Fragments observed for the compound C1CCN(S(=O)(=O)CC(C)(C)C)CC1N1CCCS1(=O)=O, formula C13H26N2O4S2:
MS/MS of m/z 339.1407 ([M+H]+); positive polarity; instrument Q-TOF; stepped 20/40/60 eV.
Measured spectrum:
large: 84.0813 [C5H10N+], 205.1007 [C8H17N2O2S+], 218.1212 [C10H20NO2S+]
medium: 148.0430 [C5H10NO2S+], 339.1411 [C13H27N2O4S2+]
small: 71.0862 [C5H11+]
Ion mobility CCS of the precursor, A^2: 172.1
